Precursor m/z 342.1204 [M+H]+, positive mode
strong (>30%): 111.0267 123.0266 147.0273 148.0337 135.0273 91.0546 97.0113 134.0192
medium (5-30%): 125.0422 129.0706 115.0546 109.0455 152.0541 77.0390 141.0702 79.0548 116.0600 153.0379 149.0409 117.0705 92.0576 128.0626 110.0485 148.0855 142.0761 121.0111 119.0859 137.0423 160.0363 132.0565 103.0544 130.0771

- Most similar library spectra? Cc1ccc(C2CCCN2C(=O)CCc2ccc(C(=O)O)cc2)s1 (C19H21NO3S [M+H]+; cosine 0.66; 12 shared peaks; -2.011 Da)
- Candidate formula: C16H23NO3S2
- Predicted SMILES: S(=O)(=O)(CC1CCC1)N1CCC2(CC1)OCCc1ccsc12
- MS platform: Bruker timsTOF Pro 2
- Energy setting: 60 eV
